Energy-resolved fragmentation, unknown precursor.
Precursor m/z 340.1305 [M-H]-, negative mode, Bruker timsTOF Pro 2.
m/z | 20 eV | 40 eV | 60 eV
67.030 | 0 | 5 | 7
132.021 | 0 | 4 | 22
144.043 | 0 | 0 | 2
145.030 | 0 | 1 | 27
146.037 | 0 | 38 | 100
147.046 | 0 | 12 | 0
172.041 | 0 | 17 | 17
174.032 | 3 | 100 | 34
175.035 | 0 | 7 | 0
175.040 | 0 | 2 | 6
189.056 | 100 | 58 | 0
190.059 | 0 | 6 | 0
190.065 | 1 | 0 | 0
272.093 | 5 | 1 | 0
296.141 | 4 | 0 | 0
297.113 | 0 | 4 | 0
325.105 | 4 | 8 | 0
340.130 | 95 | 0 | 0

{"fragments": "189.056 C11H9O3-; 172.041 C10H6NO2-; 147.046 C9H7O2-; 145.030 C9H5O2-", "formula": "C18H19N3O4", "smiles": "COc1ccc2c(CC(=O)NCCCn3ccnc3)cc(=O)oc2c1"}
